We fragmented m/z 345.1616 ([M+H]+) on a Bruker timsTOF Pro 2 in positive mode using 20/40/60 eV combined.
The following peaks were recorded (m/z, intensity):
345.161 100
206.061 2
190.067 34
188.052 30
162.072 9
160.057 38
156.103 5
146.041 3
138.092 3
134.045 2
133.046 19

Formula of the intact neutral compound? C19H21FN2O3. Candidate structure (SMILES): Cc1nc2cc(F)ccc2cc1C(=O)N1CCCCC1CCC(=O)O.
